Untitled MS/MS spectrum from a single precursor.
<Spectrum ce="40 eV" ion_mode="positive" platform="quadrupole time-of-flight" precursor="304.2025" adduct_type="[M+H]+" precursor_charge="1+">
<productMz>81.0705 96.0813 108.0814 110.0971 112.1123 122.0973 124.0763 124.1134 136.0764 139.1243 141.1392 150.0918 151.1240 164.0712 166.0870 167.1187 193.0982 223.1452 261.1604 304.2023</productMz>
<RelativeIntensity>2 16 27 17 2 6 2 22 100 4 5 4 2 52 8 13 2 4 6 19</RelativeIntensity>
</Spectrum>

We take [M+H]+, so the intact neutral weighs 304.2025 - 1.0073 = 303.1952 Da.
Formula: C17H25N3O2, +1.8 ppm, RDBE 7 (one of 10 candidates at 10 ppm).
My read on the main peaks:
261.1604 C15H21N2O2+, loss of C2H5N
167.1187 C9H15N2O+, loss of C8H11NO
166.0870 C9H12NO2+, loss of C8H14N2
164.0712 C9H10NO2+, loss of C8H16N2
136.0764 C8H10NO+, loss of C9H16N2O
124.1134 C8H14N+, loss of C9H12N2O2
110.0971 C7H12N+, loss of C10H14N2O2
108.0814 C7H10N+, loss of C10H16N2O2
96.0813 C6H10N+, loss of C11H16N2O2
Putative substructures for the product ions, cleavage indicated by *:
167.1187 *C(=O)N1CCC2(CCN(C)C2)C1
166.0870 *C(=O)c1oc(CC2CC2)nc1C
164.0712 *C(=O)c1oc(CC2CC2)nc1C
136.0764 *c1oc(CC2CC2)nc1C
Solution: 2-[2-(cyclopropylmethyl)-4-methyl-1,3-oxazole-5-carbonyl]-7-methyl-2,7-diazaspiro[4.4]nonane (C17H25N3O2), SMILES C1(Cc2nc(C)c(C(=O)N3CCC4(CCN(C)C4)C3)o2)CC1.
